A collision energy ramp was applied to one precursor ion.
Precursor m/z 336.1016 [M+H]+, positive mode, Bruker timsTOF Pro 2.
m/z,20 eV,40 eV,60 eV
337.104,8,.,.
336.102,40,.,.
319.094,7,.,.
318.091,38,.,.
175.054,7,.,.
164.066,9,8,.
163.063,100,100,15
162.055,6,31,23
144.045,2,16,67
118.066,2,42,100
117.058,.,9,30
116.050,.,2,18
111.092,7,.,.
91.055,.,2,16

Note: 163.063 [C9H9NO2+] is the top peak at low CE, replaced by 118.066 [C8H8N+] once the energy is high.
{"fragments": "318.091 C15H16N3O3S+; 163.063 C9H9NO2+; 162.055 C9H8NO2+; 144.045 C9H6NO+; 118.066 C8H8N+; 117.058 C8H7N+; 116.050 C8H6N+; 91.055 C7H7+", "formula": "C15H17N3O4S", "smiles": "CC(C)n1cnc(S(=O)(=O)N2CCc3c(C(=O)O)cccc32)c1"}
